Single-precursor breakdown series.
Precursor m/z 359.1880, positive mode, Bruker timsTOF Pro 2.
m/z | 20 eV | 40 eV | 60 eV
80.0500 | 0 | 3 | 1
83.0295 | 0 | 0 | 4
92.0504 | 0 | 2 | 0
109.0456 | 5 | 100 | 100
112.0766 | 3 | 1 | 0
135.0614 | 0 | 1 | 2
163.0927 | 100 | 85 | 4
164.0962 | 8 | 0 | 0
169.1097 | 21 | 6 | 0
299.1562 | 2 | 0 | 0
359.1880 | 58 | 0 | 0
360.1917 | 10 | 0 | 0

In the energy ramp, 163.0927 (C11H12F+) starts as the base peak and 109.0456 (C7H6F+) ends as it.
adduct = [M+H]+
formula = C19H23FN4O2
smiles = COC1CN(C(=O)C2(c3cccc(F)c3)CCCC2)CC1c1c[nH]nn1
